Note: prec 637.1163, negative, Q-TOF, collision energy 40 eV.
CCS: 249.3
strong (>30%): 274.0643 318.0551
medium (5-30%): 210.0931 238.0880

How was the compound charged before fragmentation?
[2M-H]-
Composition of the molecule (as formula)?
C16H14ClNO4
Main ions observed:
274.0643 C15H13ClNO2-; 238.0880 C15H12NO2-; 210.0931 C14H12NO-
Inferred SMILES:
O=C(O)c1coc(C(=O)NCC2(c3ccccc3Cl)CC2)c1
